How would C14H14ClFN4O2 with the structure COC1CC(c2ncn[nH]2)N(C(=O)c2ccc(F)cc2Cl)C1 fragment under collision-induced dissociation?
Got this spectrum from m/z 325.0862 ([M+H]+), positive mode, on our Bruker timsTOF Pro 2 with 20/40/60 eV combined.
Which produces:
108.9845 45 C6H2Cl+
120.0563 42
128.9911 265 C6H3ClF+
156.9867 999 C7H3ClFO+
230.0386 132 C10H10ClFNO2+
293.0606 29 C13H11ClFN4O+
325.0863 297 C14H15ClFN4O2+
